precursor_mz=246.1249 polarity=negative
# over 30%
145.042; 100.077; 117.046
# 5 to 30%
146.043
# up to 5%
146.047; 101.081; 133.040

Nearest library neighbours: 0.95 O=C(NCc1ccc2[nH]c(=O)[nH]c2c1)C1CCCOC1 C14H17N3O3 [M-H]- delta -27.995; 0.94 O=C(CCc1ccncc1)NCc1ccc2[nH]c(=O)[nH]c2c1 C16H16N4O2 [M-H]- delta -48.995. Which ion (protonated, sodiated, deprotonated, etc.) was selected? [M-H]-. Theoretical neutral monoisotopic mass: 247.1321. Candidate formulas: C13H17N3O2 (+0.4 ppm), C8H18ClN7 (+3.9 ppm), C8H17F4N3O (+5.7 ppm), C11H22NO3P (-6.3 ppm), C12H22ClNO2 (-7.0 ppm); 6 CHNOPSFCl formulas within 10 ppm. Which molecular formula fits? C13H17N3O2. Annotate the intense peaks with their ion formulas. 145.042 C8H5N2O-; 117.046 C7H5N2-; 100.077 C5H10NO-. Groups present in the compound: amide, benzene ring, imidazole. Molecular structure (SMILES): CC(C)(C)C(=O)NCc1ccc2[nH]c(=O)[nH]c2c1. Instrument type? Bruker timsTOF Pro 2. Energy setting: 40 eV. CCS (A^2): 169.1.
